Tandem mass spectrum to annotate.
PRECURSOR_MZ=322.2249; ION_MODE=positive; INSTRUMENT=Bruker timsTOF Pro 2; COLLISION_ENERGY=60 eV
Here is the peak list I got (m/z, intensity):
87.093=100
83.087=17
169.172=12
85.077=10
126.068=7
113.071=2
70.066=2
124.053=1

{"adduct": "[M+H]+", "formula": "C16H27N5O2", "name": "4-cyclohexyl-N-(3-methoxy-1-methyl-1H-pyrazol-4-yl)piperazine-1-carboxamide", "smiles": "COc1nn(C)cc1NC(=O)N1CCN(C2CCCCC2)CC1"}
